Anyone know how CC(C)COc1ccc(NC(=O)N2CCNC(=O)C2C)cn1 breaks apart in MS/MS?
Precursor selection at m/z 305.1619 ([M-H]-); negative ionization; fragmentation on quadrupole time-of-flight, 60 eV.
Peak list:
84.0454 (23, C4H6NO-), 107.0248 (15, C5H3N2O-), 108.0329 (37, C5H4N2O-), 111.0558 (8, C5H7N2O-), 119.0239 (10, C6H3N2O-), 121.0401 (9, C6H5N2O-), 135.0195 (100, C6H3N2O2-), 135.0552 (8, C7H7N2O-)
CCS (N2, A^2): 184.6
